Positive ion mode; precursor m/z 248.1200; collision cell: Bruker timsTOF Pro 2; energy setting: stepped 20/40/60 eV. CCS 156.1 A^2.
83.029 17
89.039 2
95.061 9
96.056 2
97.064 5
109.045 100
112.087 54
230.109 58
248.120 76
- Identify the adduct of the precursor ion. [M+H]+
- Which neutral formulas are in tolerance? C13H14FN3O (+2.6 ppm), C11H19FNO2P (-4.1 ppm), C16H13N3 (+7.2 ppm), C8H17N5O2S (+9.8 ppm); 12 CHNOPSFCl formulas within 10 ppm
- Give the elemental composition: C13H14FN3O
- For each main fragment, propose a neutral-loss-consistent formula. 230.109 C13H13FN3+; 112.087 C5H10N3+; 109.045 C7H6F+; 95.061 C5H7N2+
- Key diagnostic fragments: 109.045 = fluorobenzyl
- Hydrogen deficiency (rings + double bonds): 8
- Molecular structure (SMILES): Cc1n[nH]c(NC(=O)Cc2cccc(F)c2)c1C
